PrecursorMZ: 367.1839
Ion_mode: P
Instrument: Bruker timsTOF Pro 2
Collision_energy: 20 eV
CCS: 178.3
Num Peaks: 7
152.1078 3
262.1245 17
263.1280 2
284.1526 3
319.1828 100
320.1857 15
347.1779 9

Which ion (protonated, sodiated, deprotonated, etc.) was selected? [M+H]+. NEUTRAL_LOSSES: FH (hydrogen fluoride) to 347.1779. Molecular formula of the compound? C19H24F2N2O3. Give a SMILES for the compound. O=C(N1CCC(NC(=O)C2CC2)CC1)C(F)(F)c1ccccc1OCC.
